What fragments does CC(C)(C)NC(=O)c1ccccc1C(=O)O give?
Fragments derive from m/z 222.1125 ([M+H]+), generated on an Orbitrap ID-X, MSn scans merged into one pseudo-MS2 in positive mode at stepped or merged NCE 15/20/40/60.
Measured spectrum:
+++ >30%: 65.039	75.023 [C6H3+]	130.029 [C8H4NO+]	130.040	148.039 [C8H6NO2+]	149.023 [C8H5O3+]
++ 5-30%: 51.023	76.018	102.034 [C7H4N+]	120.044 [C7H6NO+]	121.028 [C7H5O2+]	166.050 [C8H8NO3+]
